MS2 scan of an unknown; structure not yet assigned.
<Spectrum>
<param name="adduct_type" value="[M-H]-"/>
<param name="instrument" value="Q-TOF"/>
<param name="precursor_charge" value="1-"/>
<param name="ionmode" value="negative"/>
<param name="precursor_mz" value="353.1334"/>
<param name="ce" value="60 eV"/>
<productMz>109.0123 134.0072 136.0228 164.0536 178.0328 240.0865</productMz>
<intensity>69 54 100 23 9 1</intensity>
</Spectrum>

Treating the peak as [M-H]- leaves a neutral of 353.1334 + 1.0073 = 354.1407 Da.
Formula: C20H22N2O2S, +1.3 ppm, RDBE 11 (one of 77 candidates at 10 ppm).
Proposed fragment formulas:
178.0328 C9H8NOS-, loss of C11H13NO
164.0536 C9H10NS-, loss of C11H11NO2
136.0228 C7H6NS-, loss of C13H15NO2
134.0072 C7H4NS-, loss of C13H17NO2
109.0123 C6H5S-, loss of C14H16N2O2
Structural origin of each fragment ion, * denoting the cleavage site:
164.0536 *NC1CCSc2ccccc21
109.0123 *Sc1ccccc1*
Pretty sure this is N-(3,4-dihydro-2H-1-benzothiopyran-4-yl)-3-acetamido-3-phenylpropanamide, C20H22N2O2S, SMILES c1ccc(C(CC(=O)NC2CCSc3ccccc32)NC(C)=O)cc1.
